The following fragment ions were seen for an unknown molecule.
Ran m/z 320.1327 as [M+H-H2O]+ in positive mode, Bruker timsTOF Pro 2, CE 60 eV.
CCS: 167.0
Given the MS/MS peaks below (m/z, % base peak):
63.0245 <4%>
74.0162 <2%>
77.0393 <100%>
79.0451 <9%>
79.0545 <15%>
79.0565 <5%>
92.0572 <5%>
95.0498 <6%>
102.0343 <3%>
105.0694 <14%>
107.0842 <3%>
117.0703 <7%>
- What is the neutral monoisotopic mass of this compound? 337.1348
- Formula, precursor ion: C17H22NO3S+
- For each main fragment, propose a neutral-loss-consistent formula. 105.0694 C8H9+; 79.0545 C6H7+; 77.0393 C6H5+
- State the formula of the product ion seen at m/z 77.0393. C6H5+
- Seeing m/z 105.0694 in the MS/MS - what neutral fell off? C9H13NO3S
- Fingerprint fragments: 77.0393 = phenyl
- Proposed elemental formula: C17H23NO4S
- Unsaturation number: 7
- Which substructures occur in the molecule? methoxy; sulfonamide; benzene ring
- Deduced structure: COc1ccccc1S(=O)(=O)N1CC2(CCOCC2)C1C1CC1
- Compound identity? 1-cyclopropyl-2-(2-methoxybenzenesulfonyl)-7-oxa-2-azaspiro[3.5]nonane
